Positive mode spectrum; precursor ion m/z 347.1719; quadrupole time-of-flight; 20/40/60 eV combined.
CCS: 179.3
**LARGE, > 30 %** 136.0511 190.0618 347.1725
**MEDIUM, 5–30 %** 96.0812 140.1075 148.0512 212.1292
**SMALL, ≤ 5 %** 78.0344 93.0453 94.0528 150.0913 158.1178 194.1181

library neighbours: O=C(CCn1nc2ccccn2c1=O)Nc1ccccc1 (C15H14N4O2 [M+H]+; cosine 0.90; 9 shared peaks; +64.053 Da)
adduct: [M+H]+
formula: C17H22N4O4
groups: carboxylic acid; amide; pyridine; piperidine
smiles: O=C(O)CCC1CCCN(C(=O)CCn2nc3ccccn3c2=O)C1
